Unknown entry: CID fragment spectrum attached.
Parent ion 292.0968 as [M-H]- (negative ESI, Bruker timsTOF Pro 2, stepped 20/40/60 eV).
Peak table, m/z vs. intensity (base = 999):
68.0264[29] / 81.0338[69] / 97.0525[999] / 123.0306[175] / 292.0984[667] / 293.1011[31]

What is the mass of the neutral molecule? 293.1043. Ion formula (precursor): C13H15ClN5O-. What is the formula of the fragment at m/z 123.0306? C4H3N4O-. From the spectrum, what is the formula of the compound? C13H16ClN5O. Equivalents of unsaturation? 8. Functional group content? amide, tertiary amine, benzene ring, aryl chloride. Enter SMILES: CN(C)C(C(=O)NCc1nnc[nH]1)c1ccc(Cl)cc1.
